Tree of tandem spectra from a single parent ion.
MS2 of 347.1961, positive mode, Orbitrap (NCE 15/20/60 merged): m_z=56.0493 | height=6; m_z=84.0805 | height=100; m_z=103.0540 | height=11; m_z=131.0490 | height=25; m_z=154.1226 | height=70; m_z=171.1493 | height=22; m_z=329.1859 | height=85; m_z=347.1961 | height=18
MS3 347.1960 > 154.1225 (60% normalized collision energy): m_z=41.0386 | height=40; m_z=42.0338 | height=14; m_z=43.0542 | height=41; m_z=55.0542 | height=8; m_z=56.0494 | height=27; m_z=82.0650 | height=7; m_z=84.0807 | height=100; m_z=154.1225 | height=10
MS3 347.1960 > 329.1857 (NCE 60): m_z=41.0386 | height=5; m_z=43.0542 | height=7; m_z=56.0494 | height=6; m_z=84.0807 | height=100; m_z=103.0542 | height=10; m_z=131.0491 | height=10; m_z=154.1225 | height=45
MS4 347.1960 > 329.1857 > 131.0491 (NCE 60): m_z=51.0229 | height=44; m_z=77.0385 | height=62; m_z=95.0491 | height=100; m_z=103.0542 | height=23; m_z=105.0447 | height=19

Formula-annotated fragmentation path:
C19H27N2O4+ -(C10H11NO3)-> C9H16NO+
C19H27N2O4+ -(H2O)-> C19H25N2O3+ -(C10H18N2O2)-> C9H7O+
Adduct	[M+H]+
Formula	C19H26N2O4
Smiles	CC(C)C(=O)NC1CCCN(C(=O)CCc2ccccc2C(=O)O)C1
